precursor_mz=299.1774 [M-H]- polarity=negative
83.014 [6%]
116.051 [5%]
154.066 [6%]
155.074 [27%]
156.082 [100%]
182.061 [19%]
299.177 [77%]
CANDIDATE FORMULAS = C10H26ClFN6O (+2.0 ppm), C9H26FN6O2P (+2.6 ppm), C18H24N2O2 (+3.0 ppm), C12H26F2N2O4 (-4.6 ppm); 11 CHNOPSFCl formulas within 5 ppm
FORMULA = C18H24N2O2
FRAGMENTS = 182.061 C12H8NO-, 156.082 C11H10N-, 155.074 C11H9N-, 154.066 C11H8N-, 116.051 C8H6N-, 83.014 C4H3O2-
SMILES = CC(C)OCCCN1C(=O)CCC1c1c[nH]c2ccccc12
INSTRUMENT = Orbitrap ID-X
COLLISION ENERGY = 45% (normalized)
